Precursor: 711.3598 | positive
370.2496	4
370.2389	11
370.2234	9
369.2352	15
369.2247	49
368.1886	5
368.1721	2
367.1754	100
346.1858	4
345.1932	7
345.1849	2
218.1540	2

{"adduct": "[2M+Na]+", "formula": "C18H24N4O3", "groups": "amide; lactam; pyridine", "smiles": "Cc1ccnc(NC(=O)CN(C)C(=O)C2CC(=O)N(CC3CC3)C2)c1", "instrument": "Bruker timsTOF Pro 2", "collision_energy": "40 eV", "ccs": "252.4"}
